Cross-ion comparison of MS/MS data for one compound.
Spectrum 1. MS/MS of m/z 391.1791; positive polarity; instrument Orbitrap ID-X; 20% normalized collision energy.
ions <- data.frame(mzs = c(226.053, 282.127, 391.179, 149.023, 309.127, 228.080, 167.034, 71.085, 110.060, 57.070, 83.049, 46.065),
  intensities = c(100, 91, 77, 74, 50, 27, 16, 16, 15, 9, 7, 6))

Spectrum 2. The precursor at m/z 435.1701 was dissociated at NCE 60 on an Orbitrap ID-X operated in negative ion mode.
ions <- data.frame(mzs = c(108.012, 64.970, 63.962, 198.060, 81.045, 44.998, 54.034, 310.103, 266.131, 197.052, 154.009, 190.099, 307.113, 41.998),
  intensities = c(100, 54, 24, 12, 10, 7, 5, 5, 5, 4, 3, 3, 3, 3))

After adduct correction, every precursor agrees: 390.1718 from 391.1791 as [M+H]+, 390.1719 from 435.1701 as [M+HCOO]-.
Formula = C19H26N4O3S
Fragments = from the [M+HCOO]- precursor, 198.060 C9H12NO2S-, 108.012 C2H6NO2S-, 81.045 C4H5N2-, 64.970 HO2S-, 63.962 O2S-
Smiles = CCNS(=O)(=O)c1ccc(C)c(C(=O)N2CCCCC2c2ccnn2C)c1
